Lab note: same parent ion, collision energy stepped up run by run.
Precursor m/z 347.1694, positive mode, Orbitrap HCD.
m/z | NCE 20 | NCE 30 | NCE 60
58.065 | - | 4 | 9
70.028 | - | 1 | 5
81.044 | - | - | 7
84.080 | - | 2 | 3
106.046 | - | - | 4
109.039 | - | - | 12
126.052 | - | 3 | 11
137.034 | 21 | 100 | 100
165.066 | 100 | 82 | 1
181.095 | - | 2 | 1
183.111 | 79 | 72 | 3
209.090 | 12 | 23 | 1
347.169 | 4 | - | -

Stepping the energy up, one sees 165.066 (C8H9N2O2+) lose its lead to 137.034 (C6H5N2O2+).
1. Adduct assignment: [M+H]+
2. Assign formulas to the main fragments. 209.090 C8H12F3N2O+; 183.111 C7H14F3N2+; 165.066 C8H9N2O2+; 137.034 C6H5N2O2+; 126.052 C4H7F3N+; 109.039 C5H5N2O+
3. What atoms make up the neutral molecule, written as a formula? C15H21F3N4O2
4. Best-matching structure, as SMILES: CCOc1ncccc1NC(=O)N1CCN(CC(F)(F)F)C(C)C1
